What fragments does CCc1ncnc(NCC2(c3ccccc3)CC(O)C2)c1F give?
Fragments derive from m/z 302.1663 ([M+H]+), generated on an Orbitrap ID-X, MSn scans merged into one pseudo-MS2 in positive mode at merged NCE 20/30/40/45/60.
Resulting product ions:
142.0774: 1000 (C6H9FN3+), 302.1668: 909 (C17H21FN3O+), 128.0619: 302 (C5H7FN3+), 127.0539: 291 (C10H7+), 91.0540: 149 (C7H7+), 143.0854: 116 (C11H11+), 100.0431: 88, 258.1405: 68 (C15H17FN3+),
115.0541: 55 (C9H7+)
